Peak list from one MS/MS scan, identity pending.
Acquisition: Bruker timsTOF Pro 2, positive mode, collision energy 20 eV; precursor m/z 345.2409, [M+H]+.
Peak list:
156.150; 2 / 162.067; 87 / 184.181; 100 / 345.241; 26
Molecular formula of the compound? C18H28N6O. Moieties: tertiary amine; urea; piperazine; pyrrolidine; pyrimidine. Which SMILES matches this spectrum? CCN1CCN(C2CCN(C(=O)Nc3cnc(C4CC4)nc3)C2)CC1. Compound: N-(2-cyclopropylpyrimidin-5-yl)-3-(4-ethylpiperazin-1-yl)pyrrolidine-1-carboxamide.
